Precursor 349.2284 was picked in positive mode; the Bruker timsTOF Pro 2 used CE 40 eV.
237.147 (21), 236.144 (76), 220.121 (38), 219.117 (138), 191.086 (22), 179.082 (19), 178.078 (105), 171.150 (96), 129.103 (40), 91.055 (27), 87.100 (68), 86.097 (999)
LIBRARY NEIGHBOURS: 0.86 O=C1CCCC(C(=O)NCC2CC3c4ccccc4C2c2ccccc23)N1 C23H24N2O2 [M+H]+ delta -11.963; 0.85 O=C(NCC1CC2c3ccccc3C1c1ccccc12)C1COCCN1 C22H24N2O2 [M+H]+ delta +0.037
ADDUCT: [M+H]+
FORMULA: C23H28N2O
DIAGNOSTIC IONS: 91.055 = benzyl/tropylium
SMILES: c1ccc2c(c1)C1CC(CNC(=O)CN(C)C(C)C)C2c2ccccc21
